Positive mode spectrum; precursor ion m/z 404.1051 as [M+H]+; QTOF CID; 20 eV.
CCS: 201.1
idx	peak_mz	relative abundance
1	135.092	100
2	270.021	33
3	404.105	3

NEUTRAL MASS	403.0967
PRECURSOR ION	C19H20Cl2N5O+
FRAGMENTS	270.021 C11H10Cl2N3O+; 135.092 C8H11N2+
FORMULA	C19H19Cl2N5O
RDBE	12
GROUPS	benzene ring, pyrazole, aryl chloride
SMILES	Cc1ccc(-n2ncc(NC3CCCc4c3cnn4C)c(Cl)c2=O)cc1Cl
